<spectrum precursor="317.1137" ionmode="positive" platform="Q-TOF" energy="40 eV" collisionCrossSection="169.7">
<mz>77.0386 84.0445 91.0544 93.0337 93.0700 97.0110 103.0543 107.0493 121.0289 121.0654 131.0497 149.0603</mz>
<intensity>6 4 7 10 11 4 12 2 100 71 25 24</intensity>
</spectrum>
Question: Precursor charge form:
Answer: [M+H]+
Question: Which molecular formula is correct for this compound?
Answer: C16H16N2O5
Question: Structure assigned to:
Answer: methyl 5-(2-ethoxybenzamido)-6-oxo-1,6-dihydropyridine-3-carboxylate
Question: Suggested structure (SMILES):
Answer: CCOc1ccccc1C(=O)Nc1cc(C(=O)OC)c[nH]c1=O
